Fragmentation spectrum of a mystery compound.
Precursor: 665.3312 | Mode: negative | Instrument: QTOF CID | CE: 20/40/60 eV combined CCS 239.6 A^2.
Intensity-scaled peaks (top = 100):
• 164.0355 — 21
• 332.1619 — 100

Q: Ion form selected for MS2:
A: [2M-H]-
Q: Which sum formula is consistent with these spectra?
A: C17H23N3O4
Q: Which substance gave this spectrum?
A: 8-[2-(4-hydroxy-6-methyl-2-oxo-1,2-dihydropyridin-1-yl)acetyl]-2-methyl-2,8-diazaspiro[4.5]decan-1-one
Q: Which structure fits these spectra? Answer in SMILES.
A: Cc1cc(O)cc(=O)n1CC(=O)N1CCC2(CCN(C)C2=O)CC1
